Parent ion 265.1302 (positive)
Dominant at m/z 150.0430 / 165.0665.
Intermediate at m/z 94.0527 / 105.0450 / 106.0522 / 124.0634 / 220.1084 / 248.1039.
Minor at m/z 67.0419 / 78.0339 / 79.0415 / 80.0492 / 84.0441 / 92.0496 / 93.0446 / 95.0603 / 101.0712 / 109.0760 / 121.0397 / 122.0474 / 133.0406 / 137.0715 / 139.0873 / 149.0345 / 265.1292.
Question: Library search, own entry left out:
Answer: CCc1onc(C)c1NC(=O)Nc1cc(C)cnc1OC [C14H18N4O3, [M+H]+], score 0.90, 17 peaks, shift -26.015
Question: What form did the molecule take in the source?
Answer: [M+H]+
Question: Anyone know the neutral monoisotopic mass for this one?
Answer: 264.1222
Question: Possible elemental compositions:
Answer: C12H16N4O3 (+2.6 ppm), C10H21N2O4P (-3.7 ppm), C12H19ClF2N2 (+9.2 ppm); 12 CHNOPSFCl formulas within 10 ppm
Question: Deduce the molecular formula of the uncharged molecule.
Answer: C12H16N4O3
Question: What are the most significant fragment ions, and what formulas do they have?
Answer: 248.1039 C12H14N3O3+, 220.1084 C11H14N3O2+, 165.0665 C8H9N2O2+, 150.0430 C7H6N2O2+, 124.0634 C6H8N2O+, 106.0522 C6H6N2+, 105.0450 C6H5N2+, 94.0527 C5H6N2+
Question: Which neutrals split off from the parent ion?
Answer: H3N (ammonia) to 248.1039, CH3NO (formamide (or NH3 + CO)) to 220.1084
Question: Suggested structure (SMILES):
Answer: c1(NC(=O)NC2(C(N)=O)CC2)cc(C)cnc1OC
Question: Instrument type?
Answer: Bruker timsTOF Pro 2
Question: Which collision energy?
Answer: stepped 20/40/60 eV
Question: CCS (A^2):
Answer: 160.4
